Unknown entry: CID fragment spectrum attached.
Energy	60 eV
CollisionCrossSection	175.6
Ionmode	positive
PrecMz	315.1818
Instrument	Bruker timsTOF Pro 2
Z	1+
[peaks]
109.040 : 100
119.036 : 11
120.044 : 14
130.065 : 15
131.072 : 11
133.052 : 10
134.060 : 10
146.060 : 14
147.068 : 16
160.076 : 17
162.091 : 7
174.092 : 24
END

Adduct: [M+H]+
Neutral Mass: 314.1743
Precursor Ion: C17H23N4O2+
Fragments: 174.092 C11H12NO+; 160.076 C10H10NO+; 147.068 C7H7N4+; 146.060 C9H8NO+; 131.072 C9H9N+; 130.065 C9H8N+; 120.044 C7H6NO+; 109.040 C5H5N2O+
Formula: C17H22N4O2
Rdbe: 9
Groups: amide, methoxy, aniline nitrogen, benzene ring, piperidine, pyrazole
Smiles: C1C(NC(=O)c2cnn(C)c2)CCCN1c1ccccc1OC
Name: N-[1-(2-methoxyphenyl)piperidin-3-yl]-1-methyl-1H-pyrazole-4-carboxamide
